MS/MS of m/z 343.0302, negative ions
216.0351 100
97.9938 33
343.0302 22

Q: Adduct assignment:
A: [M-H]-
Q: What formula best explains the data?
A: C17H13ClN2O2S
Q: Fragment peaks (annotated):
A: 216.0351 C13H9ClO-, 97.9938 C3H2N2S-
Q: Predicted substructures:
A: amide; benzene ring; thiazole; aryl chloride
Q: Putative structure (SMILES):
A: O=C(Nc1nccs1)c1ccc(COc2ccc(Cl)cc2)cc1
Q: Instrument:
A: Orbitrap ID-X
Q: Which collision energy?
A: NCE 30%
